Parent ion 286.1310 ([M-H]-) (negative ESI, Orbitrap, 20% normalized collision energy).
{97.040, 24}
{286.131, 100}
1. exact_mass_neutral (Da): 287.1382
2. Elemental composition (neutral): C14H17N5O2
3. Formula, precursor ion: C14H16N5O2-
4. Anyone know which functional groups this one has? amide; pyridine; piperazine; imidazole
5. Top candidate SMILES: Cn1c(C(=O)N2CCN(c3ccncc3)CC2)c[nH]c1=O
